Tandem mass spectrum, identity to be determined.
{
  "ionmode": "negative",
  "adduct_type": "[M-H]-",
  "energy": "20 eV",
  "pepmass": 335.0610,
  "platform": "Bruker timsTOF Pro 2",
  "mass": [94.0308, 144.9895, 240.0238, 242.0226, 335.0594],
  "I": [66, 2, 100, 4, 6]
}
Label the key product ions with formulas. 240.0238 C11H8ClFNO2-
Give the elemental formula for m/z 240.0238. C11H8ClFNO2-
Composition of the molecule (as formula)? C16H14ClFN2O3
Calculate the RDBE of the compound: 10
SMILES: c1cccnc1OC1CCN(C(=O)c2cc(F)cc(Cl)c2O)C1
